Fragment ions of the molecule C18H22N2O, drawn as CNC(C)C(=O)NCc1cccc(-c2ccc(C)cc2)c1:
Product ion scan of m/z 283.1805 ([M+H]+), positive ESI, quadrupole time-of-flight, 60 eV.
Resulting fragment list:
m/z  abundance
141.070  0.04
152.063  0.02
164.061  0.03
165.071  1.00
178.078  0.05
179.085  0.06
181.103  0.07
CCS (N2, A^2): 183.1
